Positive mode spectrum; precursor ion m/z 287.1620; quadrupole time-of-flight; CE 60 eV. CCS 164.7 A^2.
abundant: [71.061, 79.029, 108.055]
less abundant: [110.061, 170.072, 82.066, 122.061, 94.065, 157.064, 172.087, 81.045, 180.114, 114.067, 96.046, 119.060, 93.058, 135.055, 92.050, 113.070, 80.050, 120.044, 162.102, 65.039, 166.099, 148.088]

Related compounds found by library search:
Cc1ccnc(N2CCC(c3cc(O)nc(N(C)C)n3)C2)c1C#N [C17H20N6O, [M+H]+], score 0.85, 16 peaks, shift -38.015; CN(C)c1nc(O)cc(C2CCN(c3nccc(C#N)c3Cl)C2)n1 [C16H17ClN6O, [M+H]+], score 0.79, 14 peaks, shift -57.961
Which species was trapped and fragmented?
[M+H]+
From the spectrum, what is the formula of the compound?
C14H18N6O
Anyone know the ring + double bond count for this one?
9
Functional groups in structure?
pyrrolidine, pyrimidine
Structure, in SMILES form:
CN(C)c1nc(O)cc(C2CCN(c3cnccn3)C2)n1
Name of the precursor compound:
2-(dimethylamino)-6-[1-(pyrazin-2-yl)pyrrolidin-3-yl]pyrimidin-4-ol
